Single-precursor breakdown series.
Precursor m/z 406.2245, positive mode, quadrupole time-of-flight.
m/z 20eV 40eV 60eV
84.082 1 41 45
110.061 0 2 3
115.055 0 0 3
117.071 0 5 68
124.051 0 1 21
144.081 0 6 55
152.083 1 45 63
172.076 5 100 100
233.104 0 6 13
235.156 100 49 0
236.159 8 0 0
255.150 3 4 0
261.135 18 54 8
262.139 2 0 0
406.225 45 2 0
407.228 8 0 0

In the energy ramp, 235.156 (C12H19N4O+) starts as the base peak and 172.076 (C11H10NO+) ends as it.
What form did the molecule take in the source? [M+H]+. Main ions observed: 261.135 C13H17N4O2+; 235.156 C12H19N4O+; 233.104 C11H13N4O2+; 172.076 C11H10NO+; 152.083 C7H10N3O+; 144.081 C10H10N+; 124.051 C5H6N3O+; 84.082 C5H10N+. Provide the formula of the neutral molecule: C23H27N5O2. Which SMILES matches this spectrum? Cc1cc(C)c2cc(C(=O)N3CCCC(n4ncc(N5CCC5)cc4=O)C3)[nH]c2c1. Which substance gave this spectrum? 5-(azetidin-1-yl)-2-[1-(4,6-dimethyl-1H-indole-2-carbonyl)piperidin-3-yl]-2,3-dihydropyridazin-3-one.
